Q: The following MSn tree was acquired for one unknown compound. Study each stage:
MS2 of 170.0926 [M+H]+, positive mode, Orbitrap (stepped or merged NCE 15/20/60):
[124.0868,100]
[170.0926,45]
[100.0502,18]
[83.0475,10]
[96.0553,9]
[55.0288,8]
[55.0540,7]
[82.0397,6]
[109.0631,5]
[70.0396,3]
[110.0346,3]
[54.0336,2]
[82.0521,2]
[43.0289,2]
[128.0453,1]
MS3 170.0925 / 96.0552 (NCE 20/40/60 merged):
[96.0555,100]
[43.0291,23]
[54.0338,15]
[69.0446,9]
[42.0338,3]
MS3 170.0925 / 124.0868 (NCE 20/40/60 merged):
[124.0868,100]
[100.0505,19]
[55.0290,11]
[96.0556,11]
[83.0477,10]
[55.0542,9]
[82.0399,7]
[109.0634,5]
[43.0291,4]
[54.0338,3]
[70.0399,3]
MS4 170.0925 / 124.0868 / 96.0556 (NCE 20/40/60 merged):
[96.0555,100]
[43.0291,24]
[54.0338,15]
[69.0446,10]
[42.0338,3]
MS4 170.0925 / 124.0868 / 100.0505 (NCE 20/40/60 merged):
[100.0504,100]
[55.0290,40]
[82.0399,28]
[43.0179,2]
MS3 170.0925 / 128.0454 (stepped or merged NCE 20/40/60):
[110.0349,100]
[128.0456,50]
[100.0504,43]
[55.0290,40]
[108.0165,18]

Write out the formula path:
C7H12N3O2+, minus C3H6O2 gives C4H6N3+
C7H12N3O2+, minus CH2O2 gives C6H10N3+, minus C2H4 gives C4H6N3+
C7H12N3O2+, minus C3H6 gives C4H6N3O2+
Formula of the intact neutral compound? C7H11N3O2
Structure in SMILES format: CC(C)C(C(=O)O)c1ncn[nH]1
